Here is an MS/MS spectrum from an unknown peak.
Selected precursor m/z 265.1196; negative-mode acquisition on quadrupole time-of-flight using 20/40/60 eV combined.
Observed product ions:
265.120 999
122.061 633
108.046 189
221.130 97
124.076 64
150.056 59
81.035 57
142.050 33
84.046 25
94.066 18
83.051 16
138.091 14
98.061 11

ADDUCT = [M-H]-
NEUTRAL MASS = 266.1267
PRECURSOR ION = C13H17N2O4-
FRAGMENTS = 221.130 C12H17N2O2-; 150.056 C8H8NO2-; 142.050 C6H8NO3-; 124.076 C7H10NO-; 122.061 C7H8NO-; 108.046 C6H6NO-; 81.035 C5H5O-
NEUTRAL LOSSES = CO2 (carbon dioxide) to 221.130
FORMULA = C13H18N2O4
SMILES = Cc1nc(C2CC2)oc1C(=O)NC(C(=O)O)C(C)C
NAME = (2R)-2-[(2-cyclopropyl-4-methyl-1,3-oxazol-5-yl)formamido]-3-methylbutanoic acid
